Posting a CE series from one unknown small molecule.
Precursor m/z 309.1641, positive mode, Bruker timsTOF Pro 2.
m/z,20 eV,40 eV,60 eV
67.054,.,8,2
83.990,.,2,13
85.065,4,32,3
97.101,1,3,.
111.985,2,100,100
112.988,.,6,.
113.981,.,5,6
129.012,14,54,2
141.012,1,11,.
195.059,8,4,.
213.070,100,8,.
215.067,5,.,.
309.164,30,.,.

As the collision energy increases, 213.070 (C9H13N2O2S+) gives way to 111.985 (C4H2NOS+) as the dominant ion.
Question: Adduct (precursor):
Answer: [M+H]+
Question: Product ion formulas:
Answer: 213.070 C9H13N2O2S+, 141.012 C5H5N2OS+, 129.012 C4H5N2OS+, 111.985 C4H2NOS+, 85.065 C5H9O+, 83.990 C3H2NS+
Question: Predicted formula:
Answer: C16H24N2O2S
Question: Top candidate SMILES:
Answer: O1CCCC1CN(C(=O)c1cscn1)C1CCC(C)CC1
